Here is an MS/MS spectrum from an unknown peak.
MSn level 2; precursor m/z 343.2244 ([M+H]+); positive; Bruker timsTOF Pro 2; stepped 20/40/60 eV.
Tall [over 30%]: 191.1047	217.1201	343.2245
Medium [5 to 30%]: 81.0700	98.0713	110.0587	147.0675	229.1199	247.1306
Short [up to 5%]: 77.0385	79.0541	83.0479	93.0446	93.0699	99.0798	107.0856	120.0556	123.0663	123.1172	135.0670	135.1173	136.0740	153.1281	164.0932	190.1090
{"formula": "C18H26N6O", "smiles": "Cc1cc(N)n(-c2cc(NC3CCOC4(CCCCC4)C3)ncn2)n1"}
